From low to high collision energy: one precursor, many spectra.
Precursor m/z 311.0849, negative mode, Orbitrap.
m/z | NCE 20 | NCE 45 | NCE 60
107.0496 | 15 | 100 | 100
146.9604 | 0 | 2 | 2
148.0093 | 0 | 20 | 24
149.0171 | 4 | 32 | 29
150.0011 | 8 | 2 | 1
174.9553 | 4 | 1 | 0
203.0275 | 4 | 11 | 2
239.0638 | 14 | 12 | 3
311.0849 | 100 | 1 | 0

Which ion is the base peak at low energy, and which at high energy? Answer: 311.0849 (C17H15N2O2S-) and 107.0496 (C7H7O-), respectively.
- Give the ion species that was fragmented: [M-H]-
- Elemental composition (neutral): C17H16N2O2S
- What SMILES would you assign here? Cc1ccccc1OC(C)C(=O)Nc1nc2ccccc2s1
